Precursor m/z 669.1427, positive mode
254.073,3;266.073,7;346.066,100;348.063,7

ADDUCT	[2M+Na]+
NEUTRAL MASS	323.0762
FORMULA	C14H17N3O2S2
FRAGMENTS	266.073 C13H13N3NaS+
SMILES	CC1(NCc2csc(-c3ccccn3)n2)CCS(=O)(=O)C1
INSTRUMENT	Bruker timsTOF Pro 2
COLLISION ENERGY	60 eV
CCS	233.1
